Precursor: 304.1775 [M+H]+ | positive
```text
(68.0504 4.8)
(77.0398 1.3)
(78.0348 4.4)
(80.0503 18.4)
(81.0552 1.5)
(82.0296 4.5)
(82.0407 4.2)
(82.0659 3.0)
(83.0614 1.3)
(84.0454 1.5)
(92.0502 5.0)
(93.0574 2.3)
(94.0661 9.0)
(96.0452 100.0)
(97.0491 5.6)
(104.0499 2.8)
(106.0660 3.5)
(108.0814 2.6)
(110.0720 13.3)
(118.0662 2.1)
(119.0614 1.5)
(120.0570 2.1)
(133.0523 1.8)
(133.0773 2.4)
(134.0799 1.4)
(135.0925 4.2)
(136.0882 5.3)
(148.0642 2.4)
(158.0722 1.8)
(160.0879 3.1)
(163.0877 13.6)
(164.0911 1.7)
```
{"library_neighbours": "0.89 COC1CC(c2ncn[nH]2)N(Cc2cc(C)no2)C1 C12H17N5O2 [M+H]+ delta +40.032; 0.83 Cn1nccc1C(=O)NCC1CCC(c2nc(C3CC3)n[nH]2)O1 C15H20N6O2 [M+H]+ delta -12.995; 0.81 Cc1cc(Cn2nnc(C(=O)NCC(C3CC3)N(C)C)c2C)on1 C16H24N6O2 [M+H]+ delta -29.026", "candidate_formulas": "C12H22FN5O3 (-1.5 ppm), C15H21N5O2 (+2.3 ppm), C12H25N5O2S (-8.8 ppm); 14 CHNOPSFCl formulas within 10 ppm", "formula": "C15H21N5O2", "name": "3-cyclopropyl-5-[(2S,4R)-4-methoxy-1-[(3-methyl-1,2-oxazol-5-yl)methyl]pyrrolidin-2-yl]-1H-1,2,4-triazole", "smiles": "COC1CC(c2nc(C3CC3)n[nH]2)N(Cc2cc(C)no2)C1", "instrument": "Bruker timsTOF Pro 2", "collision_energy": "60 eV", "ccs": "173.0"}
